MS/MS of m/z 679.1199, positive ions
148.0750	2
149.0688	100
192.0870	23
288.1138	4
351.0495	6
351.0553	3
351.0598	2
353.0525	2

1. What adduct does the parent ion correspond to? [2M+Na]+
2. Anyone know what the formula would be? C14H17ClN2O3S
3. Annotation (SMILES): NC(=O)C1CCCN(C(=O)CS(=O)c2cccc(Cl)c2)C1
4. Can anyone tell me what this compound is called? 1-[2-(3-chlorobenzenesulfinyl)acetyl]piperidine-3-carboxamide
5. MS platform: Bruker timsTOF Pro 2
6. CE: 60 eV
7. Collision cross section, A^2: 250.0
